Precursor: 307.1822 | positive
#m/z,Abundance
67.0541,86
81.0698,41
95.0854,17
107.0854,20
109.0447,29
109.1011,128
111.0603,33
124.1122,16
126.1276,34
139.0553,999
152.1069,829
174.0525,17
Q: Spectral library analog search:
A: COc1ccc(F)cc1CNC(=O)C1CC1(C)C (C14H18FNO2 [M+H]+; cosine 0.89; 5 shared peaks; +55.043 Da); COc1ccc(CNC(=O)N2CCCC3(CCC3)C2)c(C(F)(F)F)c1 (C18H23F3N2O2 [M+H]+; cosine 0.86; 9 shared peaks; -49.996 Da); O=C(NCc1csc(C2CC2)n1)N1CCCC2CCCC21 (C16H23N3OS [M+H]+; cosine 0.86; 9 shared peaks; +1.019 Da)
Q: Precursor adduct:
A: [M+H]+
Q: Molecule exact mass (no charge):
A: 306.1744
Q: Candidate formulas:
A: C19H27ClO (-0.4 ppm), C17H23FN2O2 (+1.9 ppm), C7H21F3N8O2 (+3.2 ppm), C16H28ClFO2 (-4.1 ppm); 10 CHNOPSFCl formulas within 5 ppm
Q: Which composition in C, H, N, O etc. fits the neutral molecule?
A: C17H23FN2O2
Q: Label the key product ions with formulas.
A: 152.1069 C9H14NO+, 139.0553 C8H8FO+, 109.1011 C8H13+, 81.0698 C6H9+, 67.0541 C5H7+
Q: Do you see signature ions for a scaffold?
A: 109.0447 = fluorobenzyl
Q: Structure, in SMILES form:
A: COc1ccc(F)cc1CNC(=O)N1CCC2(CCC2)CC1
Q: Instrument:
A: Orbitrap ID-X
Q: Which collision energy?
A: NCE 30%
